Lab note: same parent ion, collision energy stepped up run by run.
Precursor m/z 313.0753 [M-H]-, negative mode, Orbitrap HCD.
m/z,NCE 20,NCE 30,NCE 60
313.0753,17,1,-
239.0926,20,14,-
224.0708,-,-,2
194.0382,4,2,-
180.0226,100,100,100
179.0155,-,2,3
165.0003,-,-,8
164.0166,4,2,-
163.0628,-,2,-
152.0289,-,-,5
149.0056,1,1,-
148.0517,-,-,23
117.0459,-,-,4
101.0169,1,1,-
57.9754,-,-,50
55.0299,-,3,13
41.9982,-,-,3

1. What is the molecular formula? C15H14N4O2S
2. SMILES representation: Cn1c(SCC(=O)Nc2ccccc2)nnc1-c1ccco1
